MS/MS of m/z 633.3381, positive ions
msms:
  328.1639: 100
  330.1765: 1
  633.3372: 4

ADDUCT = [2M+Na]+
FORMULA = C16H23N3O3
FRAGMENTS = 328.1639 C16H23N3NaO3+
INSTRUMENT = Bruker timsTOF Pro 2
COLLISION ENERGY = 20 eV
CCS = 248.2
